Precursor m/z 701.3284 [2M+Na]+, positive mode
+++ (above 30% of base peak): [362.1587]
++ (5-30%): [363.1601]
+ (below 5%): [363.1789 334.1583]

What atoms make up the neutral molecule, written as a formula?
C18H21N5O2
What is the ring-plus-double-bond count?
11
Which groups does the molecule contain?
amide; benzene ring
2D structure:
CC1(C(=O)N2CC(n3cc(C(N)=O)nn3)C2)CCCc2ccccc21
Title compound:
1-[1-(1-methyl-1,2,3,4-tetrahydronaphthalene-1-carbonyl)azetidin-3-yl]-1H-1,2,3-triazole-4-carboxamide
MS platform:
Bruker timsTOF Pro 2
Which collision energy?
40 eV
Collision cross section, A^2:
260.7
